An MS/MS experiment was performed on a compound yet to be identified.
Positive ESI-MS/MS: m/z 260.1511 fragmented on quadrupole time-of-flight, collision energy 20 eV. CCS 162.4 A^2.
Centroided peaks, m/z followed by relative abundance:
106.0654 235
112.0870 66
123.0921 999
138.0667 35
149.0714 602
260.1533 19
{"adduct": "[M+H]+", "fragments": "149.0714 C8H9N2O+, 138.0667 C6H8N3O+, 123.0921 C7H11N2+, 112.0870 C5H10N3+, 106.0654 C7H8N+", "formula": "C13H17N5O", "groups": "urea; pyridine; pyrazole", "smiles": "CCn1cc(NC(=O)NCc2ncccc2C)cn1", "name": "3-(1-ethyl-1H-pyrazol-4-yl)-1-[(3-methylpyridin-2-yl)methyl]urea"}
